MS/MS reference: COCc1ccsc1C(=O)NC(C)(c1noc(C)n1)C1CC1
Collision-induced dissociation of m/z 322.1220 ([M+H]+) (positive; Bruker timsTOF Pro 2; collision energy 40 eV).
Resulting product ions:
165.0120;0.07
155.0164;0.15
151.0871;0.22
140.0168;1.00
138.0011;0.05
125.0060;0.33
112.0221;0.06
109.0765;0.39
92.0499;0.36
85.0111;0.06
82.0657;0.12
80.0501;0.06
